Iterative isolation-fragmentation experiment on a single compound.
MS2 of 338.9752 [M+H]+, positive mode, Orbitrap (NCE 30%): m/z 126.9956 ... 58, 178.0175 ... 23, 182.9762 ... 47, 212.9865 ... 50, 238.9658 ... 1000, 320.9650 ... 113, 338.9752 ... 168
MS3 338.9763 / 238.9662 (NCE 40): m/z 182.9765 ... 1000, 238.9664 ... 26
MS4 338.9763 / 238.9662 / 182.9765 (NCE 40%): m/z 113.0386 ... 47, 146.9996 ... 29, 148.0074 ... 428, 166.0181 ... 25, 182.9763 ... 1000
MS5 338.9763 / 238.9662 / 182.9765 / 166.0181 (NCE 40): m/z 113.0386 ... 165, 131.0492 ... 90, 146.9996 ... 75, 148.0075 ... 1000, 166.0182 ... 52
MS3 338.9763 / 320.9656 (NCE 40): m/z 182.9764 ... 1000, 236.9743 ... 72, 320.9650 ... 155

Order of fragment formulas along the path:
C14H9Cl2N2O2S+, minus C3H4N2S gives C11H5Cl2O2+, minus C2O2 gives C9H5Cl2+
C14H9Cl2N2O2S+, minus H2O gives C14H7Cl2N2OS+
Q: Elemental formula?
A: C14H8Cl2N2O2S
Q: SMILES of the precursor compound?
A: O=C(Nc1nccs1)c1ccc(-c2ccc(Cl)cc2Cl)o1
